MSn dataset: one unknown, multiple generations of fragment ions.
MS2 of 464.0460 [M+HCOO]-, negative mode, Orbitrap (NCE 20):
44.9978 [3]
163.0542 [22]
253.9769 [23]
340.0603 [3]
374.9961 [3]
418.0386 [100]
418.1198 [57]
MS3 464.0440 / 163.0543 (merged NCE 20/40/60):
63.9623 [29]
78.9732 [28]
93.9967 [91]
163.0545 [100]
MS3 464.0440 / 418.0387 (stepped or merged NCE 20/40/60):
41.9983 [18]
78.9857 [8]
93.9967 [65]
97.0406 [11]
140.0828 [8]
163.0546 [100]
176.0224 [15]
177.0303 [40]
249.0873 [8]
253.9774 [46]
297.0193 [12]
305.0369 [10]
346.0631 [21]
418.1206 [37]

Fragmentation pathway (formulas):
C17H20Cl2N3O6S-, minus C12H9Cl2NO4 gives C5H11N2O2S-
C17H20Cl2N3O6S-, minus CH2O2 gives C16H18Cl2N3O4S-
1. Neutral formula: C16H19Cl2N3O4S
2. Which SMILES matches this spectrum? CS(=O)(=O)N1CCN(C(=O)CNC(=O)C=Cc2ccc(Cl)c(Cl)c2)CC1
